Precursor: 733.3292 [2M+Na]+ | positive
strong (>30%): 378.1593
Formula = C20H22FN3O2
Precursor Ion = C40H44F2N6NaO4+
Instrument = Bruker timsTOF Pro 2
Collision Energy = 20/40/60 eV combined
Ccs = 261.4
